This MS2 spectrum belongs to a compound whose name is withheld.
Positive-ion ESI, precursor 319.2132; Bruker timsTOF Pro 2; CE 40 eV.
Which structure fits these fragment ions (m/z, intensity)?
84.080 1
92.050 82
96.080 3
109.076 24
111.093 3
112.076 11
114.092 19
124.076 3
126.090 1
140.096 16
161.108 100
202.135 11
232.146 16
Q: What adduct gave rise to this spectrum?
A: [M+H]+
Q: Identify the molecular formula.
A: C17H26N4O2
Q: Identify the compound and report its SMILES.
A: O=C1C(NCc2cccnc2)CCCN1CCN1CCOCC1
